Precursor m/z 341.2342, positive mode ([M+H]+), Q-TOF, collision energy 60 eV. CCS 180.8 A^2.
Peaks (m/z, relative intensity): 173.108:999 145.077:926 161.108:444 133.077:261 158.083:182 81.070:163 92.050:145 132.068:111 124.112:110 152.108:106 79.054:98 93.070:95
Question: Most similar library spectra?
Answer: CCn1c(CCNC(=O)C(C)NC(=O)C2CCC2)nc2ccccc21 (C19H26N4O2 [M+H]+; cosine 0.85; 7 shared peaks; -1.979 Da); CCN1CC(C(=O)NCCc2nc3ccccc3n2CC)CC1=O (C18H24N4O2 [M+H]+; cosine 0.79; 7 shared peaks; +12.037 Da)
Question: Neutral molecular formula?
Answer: C20H28N4O
Question: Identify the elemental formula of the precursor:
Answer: C20H29N4O+
Question: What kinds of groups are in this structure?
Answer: amide, secondary amine, benzene ring, piperidine, pyrrolidine, imidazole
Question: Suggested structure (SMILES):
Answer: CCn1c(CCNC(=O)CC2CC3CCC(C2)N3)nc2ccccc21
